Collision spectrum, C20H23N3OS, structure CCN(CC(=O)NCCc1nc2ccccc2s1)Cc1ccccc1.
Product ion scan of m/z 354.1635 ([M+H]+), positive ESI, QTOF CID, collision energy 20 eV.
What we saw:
small peaks [below 5%]: 179.0643 | mid-size peaks [5-30%]: 91.0547; 162.0379; 252.0843 | big peaks [above 30% of base peak]: 148.1126; 193.1340; 354.1643
